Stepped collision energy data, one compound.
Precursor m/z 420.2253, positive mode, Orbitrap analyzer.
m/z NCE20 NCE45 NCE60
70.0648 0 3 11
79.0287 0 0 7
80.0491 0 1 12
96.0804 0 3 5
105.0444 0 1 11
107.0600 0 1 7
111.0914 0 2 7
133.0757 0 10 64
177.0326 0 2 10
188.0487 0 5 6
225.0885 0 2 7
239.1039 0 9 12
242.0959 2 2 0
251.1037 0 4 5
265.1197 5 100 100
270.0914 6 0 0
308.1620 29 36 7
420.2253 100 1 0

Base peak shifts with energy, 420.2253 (C21H26N9O+) first, then 265.1197 (C14H13N6+) at the top of the ramp.
Give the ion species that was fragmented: [M+H]+
Assigned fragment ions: 308.1620 C16H18N7+, 265.1197 C14H13N6+, 239.1039 C12H11N6+, 105.0444 C6H5N2+, 80.0491 C5H6N+, 70.0648 C4H8N+
Formula: C21H25N9O
Q: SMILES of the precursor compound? CC(C)c1noc(CN2CCCN(c3ccc4nnc(-c5cccnc5)n4n3)CC2)n1
